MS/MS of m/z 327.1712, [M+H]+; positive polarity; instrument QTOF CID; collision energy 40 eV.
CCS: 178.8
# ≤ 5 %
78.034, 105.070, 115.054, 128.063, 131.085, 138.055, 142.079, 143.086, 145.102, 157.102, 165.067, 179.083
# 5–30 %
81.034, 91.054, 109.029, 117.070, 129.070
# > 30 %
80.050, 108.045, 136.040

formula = C19H22N2O3
smiles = O=C(c1ocnc1C1CC1)N1CCC(c2ccccc2)C(CO)C1
